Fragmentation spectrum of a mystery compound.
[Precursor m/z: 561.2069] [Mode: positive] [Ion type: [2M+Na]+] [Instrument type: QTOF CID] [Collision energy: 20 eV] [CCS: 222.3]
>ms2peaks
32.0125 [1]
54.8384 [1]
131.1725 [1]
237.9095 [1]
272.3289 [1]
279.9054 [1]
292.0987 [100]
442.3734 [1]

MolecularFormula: C13H19NO3S. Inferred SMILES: O=S(=O)(CCN1CCCC1CO)c1ccccc1. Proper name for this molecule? [(2S)-1-[2-(benzenesulfonyl)ethyl]pyrrolidin-2-yl]methanol.
